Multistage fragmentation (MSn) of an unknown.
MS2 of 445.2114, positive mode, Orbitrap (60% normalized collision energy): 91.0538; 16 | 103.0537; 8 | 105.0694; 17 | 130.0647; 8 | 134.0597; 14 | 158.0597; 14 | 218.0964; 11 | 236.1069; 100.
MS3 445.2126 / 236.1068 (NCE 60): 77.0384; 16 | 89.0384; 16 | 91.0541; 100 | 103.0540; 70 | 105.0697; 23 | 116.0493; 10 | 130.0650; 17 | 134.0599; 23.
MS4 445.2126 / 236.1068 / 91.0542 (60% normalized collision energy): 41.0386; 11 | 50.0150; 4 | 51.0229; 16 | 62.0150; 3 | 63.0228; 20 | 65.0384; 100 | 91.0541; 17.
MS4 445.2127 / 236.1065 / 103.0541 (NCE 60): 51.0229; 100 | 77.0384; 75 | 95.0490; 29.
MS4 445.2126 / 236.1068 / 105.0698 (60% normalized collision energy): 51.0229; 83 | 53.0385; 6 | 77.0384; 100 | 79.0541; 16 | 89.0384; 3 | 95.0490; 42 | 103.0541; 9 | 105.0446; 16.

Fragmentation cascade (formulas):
C27H29N2O4+, minus C11H15NO3 gives C16H14NO+, minus C9H7NO gives C7H7+
C27H29N2O4+, minus C11H15NO3 gives C16H14NO+, minus C8H7NO gives C8H7+
C27H29N2O4+, minus C11H15NO3 gives C16H14NO+, minus C8H5NO gives C8H9+
Precursor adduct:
[M+H]+
Deduce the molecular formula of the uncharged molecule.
C27H28N2O4
Annotation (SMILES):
COc1ccc(CCNC(=O)C(Cc2ccccc2)N2Cc3ccccc3C2=O)cc1OC
